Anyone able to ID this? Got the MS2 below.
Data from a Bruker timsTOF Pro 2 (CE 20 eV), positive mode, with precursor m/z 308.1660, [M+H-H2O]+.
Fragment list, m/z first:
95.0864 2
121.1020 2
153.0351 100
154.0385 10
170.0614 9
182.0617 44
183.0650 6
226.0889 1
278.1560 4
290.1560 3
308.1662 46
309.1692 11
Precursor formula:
C17H23FNO3+
Exercise: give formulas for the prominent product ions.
278.1560 C16H21FNO2+; 182.0617 C9H9FNO2+; 170.0614 C8H9FNO2+; 153.0351 C8H6FO2+
Which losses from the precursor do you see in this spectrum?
CH2O (formaldehyde) to 278.1560
Which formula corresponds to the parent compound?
C17H24FNO4
rdbe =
6
Functional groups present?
amide, alcohol, methoxy, benzene ring, aryl fluoride
Best-matching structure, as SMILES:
COc1ccc(F)cc1C(=O)NCC(C)(C)C1(O)CCOCC1
Which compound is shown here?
5-fluoro-N-[2-(4-hydroxyoxan-4-yl)-2-methylpropyl]-2-methoxybenzamide
